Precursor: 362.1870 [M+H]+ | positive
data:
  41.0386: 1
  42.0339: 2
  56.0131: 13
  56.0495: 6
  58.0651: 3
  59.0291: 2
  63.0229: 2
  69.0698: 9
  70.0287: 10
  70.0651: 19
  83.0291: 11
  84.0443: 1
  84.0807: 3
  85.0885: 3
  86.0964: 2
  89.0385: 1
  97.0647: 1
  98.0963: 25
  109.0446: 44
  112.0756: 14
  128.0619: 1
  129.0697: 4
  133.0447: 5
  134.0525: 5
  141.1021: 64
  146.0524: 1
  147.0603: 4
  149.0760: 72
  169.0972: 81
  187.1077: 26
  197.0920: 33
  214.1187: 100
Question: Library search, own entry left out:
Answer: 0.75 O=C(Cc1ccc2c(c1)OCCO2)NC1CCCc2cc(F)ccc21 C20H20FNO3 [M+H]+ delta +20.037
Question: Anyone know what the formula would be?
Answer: C19H24FN3O3
Question: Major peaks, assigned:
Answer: 214.1187 C9H16N3O3+; 169.0972 C8H13N2O2+; 149.0760 C10H10F+; 141.1021 C7H13N2O+; 109.0446 C7H6F+
Question: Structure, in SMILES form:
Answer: CCC1(CC)NC(=O)N(CC(=O)NC2CCCc3ccc(F)cc32)C1=O
Question: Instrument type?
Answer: Orbitrap ID-X, MSn scans merged into one pseudo-MS2
Question: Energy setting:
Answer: stepped or merged NCE 15/20/40/60
